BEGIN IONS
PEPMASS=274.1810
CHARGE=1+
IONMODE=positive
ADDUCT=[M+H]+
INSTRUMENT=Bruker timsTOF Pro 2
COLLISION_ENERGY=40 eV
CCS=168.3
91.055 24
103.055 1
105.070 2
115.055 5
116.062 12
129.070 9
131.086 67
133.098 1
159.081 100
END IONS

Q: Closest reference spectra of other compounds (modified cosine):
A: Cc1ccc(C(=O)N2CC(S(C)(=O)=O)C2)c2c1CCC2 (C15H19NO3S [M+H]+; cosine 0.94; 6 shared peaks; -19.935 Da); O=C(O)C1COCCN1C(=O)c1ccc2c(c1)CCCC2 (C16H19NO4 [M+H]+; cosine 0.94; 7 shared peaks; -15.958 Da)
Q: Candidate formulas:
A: C14H24FNO3 (-1.1 ppm), C17H23NO2 (+3.1 ppm), C12H23F4NO (+7.9 ppm); 8 CHNOPSFCl formulas within 10 ppm
Q: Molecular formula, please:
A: C17H23NO2
Q: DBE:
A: 7
Q: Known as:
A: N-(2-cyclopropyl-3-hydroxypropyl)-7-methyl-2,3-dihydro-1H-indene-4-carboxamide
Q: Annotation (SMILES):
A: Cc1ccc(C(=O)NCC(CO)C2CC2)c2c1CCC2
